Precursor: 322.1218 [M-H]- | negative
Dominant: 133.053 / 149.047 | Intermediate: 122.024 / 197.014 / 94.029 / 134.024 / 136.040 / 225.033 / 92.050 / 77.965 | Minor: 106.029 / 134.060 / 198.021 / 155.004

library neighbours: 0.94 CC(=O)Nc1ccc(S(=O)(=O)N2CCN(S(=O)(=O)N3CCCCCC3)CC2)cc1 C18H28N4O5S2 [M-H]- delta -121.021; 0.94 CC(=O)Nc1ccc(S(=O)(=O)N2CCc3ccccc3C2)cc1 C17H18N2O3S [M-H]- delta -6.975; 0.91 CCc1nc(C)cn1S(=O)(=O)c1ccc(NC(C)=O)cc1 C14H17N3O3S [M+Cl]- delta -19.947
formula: C15H21N3O3S
fragments: 225.033 C9H9N2O3S-, 197.014 C8H7NO3S-, 133.053 C8H7NO-, 92.050 C6H6N-, 77.965 NO2S-
groups: amide; tertiary amine; sulfonamide; benzene ring; pyrrolidine
smiles: C1CCCN1C1CN(S(=O)(=O)c2ccc(NC(C)=O)cc2)C1
instrument: Orbitrap ID-X
collision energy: NCE 60%
